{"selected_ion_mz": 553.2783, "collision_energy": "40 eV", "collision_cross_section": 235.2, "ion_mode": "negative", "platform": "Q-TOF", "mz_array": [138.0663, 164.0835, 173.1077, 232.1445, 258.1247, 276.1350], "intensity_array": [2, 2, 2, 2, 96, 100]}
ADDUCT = [2M-H]-
FORMULA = C14H19N3O3
SMILES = Cc1n[nH]c(C(=O)NC2CC3CC(C(=O)O)CC32)c1C
